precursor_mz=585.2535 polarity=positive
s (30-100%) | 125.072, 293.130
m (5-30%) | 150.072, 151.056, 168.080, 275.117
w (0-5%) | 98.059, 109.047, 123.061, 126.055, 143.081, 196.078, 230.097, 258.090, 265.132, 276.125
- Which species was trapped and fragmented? [2M+H]+
- Monoisotopic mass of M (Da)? 292.1223
- From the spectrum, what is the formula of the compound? C15H17FN2O3
- PRECURSOR_FORMULA: C30H35F2N4O6+
- Moieties: amide; lactam; benzene ring; aryl fluoride
- Translate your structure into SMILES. O=C1CC(C(=O)NC2(c3ccccc3F)COC2)CCN1
- Known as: N-[3-(2-fluorophenyl)oxetan-3-yl]-2-oxopiperidine-4-carboxamide
- Instrument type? Bruker timsTOF Pro 2
- Which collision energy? 40 eV
- CCS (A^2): 228.3
